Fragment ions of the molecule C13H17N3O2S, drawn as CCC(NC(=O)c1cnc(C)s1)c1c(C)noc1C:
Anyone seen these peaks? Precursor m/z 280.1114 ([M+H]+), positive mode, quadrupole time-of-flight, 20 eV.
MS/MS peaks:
strong (>30%): 138.092 [C8H12NO+] 143.028 [C5H7N2OS+] 280.112 [C13H18N3O2S+]
medium (5-30%): 96.082 [C6H10N+] 126.001 [C5H4NOS+] 183.059 [C8H11N2OS+]
weak (<5%): 100.022 [C4H6NS+] 223.055
Collision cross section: 167.9
